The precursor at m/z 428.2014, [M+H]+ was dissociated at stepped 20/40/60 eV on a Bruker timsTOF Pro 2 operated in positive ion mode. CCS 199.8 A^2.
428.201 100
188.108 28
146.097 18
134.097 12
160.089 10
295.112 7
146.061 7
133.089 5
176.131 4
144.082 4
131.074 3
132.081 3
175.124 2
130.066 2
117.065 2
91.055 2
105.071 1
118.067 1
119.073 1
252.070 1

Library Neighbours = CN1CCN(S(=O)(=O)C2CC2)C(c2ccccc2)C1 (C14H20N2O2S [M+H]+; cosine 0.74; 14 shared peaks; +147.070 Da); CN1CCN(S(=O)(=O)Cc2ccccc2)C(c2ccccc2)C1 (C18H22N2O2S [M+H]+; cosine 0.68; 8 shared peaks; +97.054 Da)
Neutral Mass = 427.1930
Formula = C23H29N3O3S
Precursor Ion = C23H30N3O3S+
Fragments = 188.108 C12H14NO+, 176.131 C11H16N2+, 146.097 C10H12N+, 146.061 C9H8NO+, 144.082 C10H10N+, 134.097 C9H12N+, 133.089 C9H11N+, 131.074 C9H9N+
Groups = amide, tertiary amine, sulfonamide, benzene ring, piperazine
Smiles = C1(C)CCN(C(C)=O)c2cc(S(=O)(=O)N3CCN(C)CC3c3ccccc3)ccc21
